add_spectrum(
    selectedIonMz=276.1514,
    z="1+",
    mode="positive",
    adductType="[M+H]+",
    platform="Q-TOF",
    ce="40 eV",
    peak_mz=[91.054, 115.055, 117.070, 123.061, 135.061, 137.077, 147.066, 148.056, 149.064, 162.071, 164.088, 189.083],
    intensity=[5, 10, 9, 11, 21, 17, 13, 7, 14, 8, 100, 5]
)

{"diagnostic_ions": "91.054 = benzyl/tropylium", "formula": "C15H18FN3O", "groups": "tertiary amine; benzene ring; aryl fluoride", "smiles": "CC(C)c1nc(CN2CCc3cc(F)ccc3C2)no1"}
